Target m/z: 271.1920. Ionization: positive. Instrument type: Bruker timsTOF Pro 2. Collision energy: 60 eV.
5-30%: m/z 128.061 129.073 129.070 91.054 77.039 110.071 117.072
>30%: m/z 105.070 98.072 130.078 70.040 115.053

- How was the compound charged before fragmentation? [M+H]+
- Determine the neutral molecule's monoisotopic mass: 270.1844
- Elemental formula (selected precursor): C16H23N4+
- Which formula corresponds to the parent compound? C16H22N4
- Calculate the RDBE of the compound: 8
- Proposed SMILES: c1(CNC2c3cc(C)ccc3CC2C)nncn1CC
